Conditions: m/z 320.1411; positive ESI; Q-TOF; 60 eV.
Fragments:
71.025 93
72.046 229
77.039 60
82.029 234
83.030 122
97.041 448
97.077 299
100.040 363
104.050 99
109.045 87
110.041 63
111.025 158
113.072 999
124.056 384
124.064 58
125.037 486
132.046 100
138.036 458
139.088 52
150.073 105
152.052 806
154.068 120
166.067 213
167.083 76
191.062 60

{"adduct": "[M+H]+", "formula": "C16H18FN3O3", "groups": "amide, benzene ring, aryl fluoride", "smiles": "CC(C)c1nnc(CCC(=O)N2CCOc3ccc(F)cc32)o1", "name": "1-(6-fluoro-3,4-dihydro-2H-1,4-benzoxazin-4-yl)-3-[5-(propan-2-yl)-1,3,4-oxadiazol-2-yl]propan-1-one"}
